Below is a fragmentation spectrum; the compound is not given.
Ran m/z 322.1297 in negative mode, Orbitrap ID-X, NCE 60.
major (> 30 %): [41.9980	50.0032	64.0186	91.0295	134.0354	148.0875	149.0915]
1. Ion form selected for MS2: [M-H]-
2. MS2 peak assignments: 64.0186 C4H2N-, 50.0032 C3N-, 41.9980 CNO-
3. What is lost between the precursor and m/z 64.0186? C13H14N4O2
4. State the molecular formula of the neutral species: C17H17N5O2
5. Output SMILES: Cc1ccc(CNC(=O)Cc2nnc(-c3cnccn3)o2)cc1C
6. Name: N-[(3,4-DIMETHYLPHENYL)METHYL]-2-[5-(PYRAZIN-2-YL)-1,3,4-OXADIAZOL-2-YL]ACETAMIDE
